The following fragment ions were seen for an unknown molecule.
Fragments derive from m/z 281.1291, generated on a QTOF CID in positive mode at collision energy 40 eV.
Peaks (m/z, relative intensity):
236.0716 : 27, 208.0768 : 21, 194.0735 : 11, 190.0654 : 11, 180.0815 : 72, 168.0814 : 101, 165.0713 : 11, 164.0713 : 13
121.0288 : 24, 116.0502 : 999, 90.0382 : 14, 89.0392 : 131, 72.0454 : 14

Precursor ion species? [M+H]+. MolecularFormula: C17H16N2O2. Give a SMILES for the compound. CN(C)C(=O)c1ccccc1OCc1ccccc1C#N.
